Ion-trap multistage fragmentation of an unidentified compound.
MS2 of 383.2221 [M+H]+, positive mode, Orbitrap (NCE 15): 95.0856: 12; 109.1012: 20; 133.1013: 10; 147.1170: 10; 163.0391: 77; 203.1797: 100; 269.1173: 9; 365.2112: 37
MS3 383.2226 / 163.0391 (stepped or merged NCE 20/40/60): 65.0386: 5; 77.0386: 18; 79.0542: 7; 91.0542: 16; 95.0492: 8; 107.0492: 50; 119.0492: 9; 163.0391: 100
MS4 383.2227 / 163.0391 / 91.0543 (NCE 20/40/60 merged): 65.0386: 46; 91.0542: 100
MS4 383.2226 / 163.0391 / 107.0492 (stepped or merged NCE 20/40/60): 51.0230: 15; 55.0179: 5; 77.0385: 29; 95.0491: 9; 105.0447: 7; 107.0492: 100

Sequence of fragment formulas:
C24H31O4+, minus C15H24O gives C9H7O3+, minus C2O3 gives C7H7+
C24H31O4+, minus C15H24O gives C9H7O3+, minus C2O2 gives C7H7O+
FORMULA	C24H30O4
SMILES	C1CC2(C)C(COc3ccc4ccc(=O)oc4c3)C(=C)CCC2C(C)(C)C1O
NAME	Gummosin
MAIN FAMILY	Apiaceae
